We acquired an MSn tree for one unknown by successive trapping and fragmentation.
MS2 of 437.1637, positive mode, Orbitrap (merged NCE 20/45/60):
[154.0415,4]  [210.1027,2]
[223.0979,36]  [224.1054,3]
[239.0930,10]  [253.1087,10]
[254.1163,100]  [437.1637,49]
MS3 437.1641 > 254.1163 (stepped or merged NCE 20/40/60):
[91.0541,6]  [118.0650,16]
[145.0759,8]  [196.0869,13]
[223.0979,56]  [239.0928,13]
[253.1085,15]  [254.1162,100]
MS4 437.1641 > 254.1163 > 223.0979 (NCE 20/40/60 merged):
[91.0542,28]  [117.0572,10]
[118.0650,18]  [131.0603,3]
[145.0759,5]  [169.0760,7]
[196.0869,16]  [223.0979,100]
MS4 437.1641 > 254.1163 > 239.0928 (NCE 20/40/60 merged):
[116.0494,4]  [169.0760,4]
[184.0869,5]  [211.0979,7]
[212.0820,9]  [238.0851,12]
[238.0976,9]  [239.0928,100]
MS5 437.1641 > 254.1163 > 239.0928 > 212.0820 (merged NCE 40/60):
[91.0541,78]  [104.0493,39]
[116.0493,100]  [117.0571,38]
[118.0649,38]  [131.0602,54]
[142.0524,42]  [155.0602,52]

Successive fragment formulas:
C23H25N4O3S+ -(C9H11O2S)-> C14H14N4O+ -(CH3O)-> C13H11N4+
C23H25N4O3S+ -(C9H11O2S)-> C14H14N4O+ -(CH3)-> C13H11N4O+ -(CHN)-> C12H10N3O+
1. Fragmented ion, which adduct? [M+H]+
2. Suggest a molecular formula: C23H24N4O3S
3. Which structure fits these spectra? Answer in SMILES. COc1ccc2nc(-c3ccc(C)c(NS(=O)(=O)c4cc(C)c(C)cc4C)c3)cn2n1
